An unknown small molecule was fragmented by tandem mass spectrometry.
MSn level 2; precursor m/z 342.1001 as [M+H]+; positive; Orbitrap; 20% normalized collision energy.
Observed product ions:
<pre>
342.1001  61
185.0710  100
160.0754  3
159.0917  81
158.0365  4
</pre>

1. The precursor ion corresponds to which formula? C18H17ClN3O2+
2. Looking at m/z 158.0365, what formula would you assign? C7H9ClNO+
3. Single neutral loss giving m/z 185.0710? C7H8ClNO
4. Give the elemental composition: C18H16ClN3O2
5. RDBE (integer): 12
6. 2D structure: n1c(C)cc(NC(=O)Nc2cc(Cl)ccc2OC)c2ccccc12
